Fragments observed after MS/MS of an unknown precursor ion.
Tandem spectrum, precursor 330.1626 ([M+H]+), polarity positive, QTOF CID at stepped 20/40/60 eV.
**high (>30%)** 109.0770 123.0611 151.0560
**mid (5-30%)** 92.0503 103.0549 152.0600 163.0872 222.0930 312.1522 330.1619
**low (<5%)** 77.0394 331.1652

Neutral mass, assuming [M+H]+: 330.1626 - 1.0073 = 329.1553 Da.
Entry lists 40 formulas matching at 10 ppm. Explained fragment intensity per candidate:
C11H20FN9S +2.1 ppm, 96%
C18H23N3OS -2.6 ppm, 95%
C18H20FN3O2 +4.2 ppm, 98%
With C18H20FN3O2, the peak at m/z 312.1522 becomes C18H19FN3O+; with C11H20FN9S it stays unassigned.
Assigned: C18H20FN3O2; ppm error +4.2; rings + double bonds 10.
Product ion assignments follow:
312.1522 C18H19FN3O+, loss of water (H2O)
222.0930 C12H13FNO2+, loss of C6H8N2
151.0560 C9H8FO+, loss of C9H13N3O
123.0611 C8H8F+, loss of C10H13N3O2
Cleavage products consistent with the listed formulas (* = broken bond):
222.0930 *C(=O)CCNC(=O)c1cc(C)c(F)c(C)c1
151.0560 *C(=O)c1cc(C)c(F)c(C)c1
123.0611 *c1cc(C)c(F)c(C)c1
Annotated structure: 3-[(4-fluoro-3,5-dimethylphenyl)formamido]-N-[(pyridin-2-yl)methyl]propanamide (C18H20FN3O2), Cc1cc(C(=O)NCCC(=O)NCc2ccccn2)cc(C)c1F
